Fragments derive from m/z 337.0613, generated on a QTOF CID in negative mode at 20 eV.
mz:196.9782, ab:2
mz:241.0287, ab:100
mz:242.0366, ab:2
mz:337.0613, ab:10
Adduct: [M-H]-
Formula: C13H14N4O5S
Fragments: 241.0287 C9H9N2O4S-
Groups: sulfonamide, benzene ring
Smiles: Cc1noc(Cn2c(=O)oc3cc(S(=O)(=O)N(C)C)ccc32)n1
